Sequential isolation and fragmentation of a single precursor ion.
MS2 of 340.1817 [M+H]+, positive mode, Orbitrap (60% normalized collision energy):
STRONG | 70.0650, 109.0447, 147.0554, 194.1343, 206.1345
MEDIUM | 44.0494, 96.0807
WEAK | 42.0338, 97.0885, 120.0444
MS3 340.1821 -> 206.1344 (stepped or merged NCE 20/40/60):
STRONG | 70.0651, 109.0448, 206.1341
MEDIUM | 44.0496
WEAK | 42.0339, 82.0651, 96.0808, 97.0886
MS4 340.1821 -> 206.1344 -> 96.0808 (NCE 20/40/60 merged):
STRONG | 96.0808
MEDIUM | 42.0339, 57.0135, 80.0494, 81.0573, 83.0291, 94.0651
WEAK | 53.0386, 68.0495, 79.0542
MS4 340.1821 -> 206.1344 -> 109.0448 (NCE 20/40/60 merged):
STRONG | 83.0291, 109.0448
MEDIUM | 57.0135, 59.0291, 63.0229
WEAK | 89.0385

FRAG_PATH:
C20H23FN3O+ -(C7H6N2O)-> C13H17FN+ -(C7H7F)-> C6H10N+
C20H23FN3O+ -(C7H6N2O)-> C13H17FN+ -(C6H11N)-> C7H6F+
Question: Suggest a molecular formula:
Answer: C20H22FN3O
Question: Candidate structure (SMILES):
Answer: Oc1ccc2nc(CN3CCC(Cc4ccccc4F)CC3)[nH]c2c1
